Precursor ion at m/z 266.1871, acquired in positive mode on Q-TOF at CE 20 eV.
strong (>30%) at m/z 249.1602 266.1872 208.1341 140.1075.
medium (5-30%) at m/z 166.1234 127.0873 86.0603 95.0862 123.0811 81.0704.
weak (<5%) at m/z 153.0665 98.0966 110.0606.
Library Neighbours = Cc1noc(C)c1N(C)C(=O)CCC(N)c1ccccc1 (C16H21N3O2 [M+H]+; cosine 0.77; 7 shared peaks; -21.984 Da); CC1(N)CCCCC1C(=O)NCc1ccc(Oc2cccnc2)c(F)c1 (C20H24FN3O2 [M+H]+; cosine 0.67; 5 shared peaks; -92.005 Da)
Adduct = [M+H]+
Formula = C14H23N3O2
Smiles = c1(N(C)C(=O)CC2CCCCC2N)c(C)noc1C
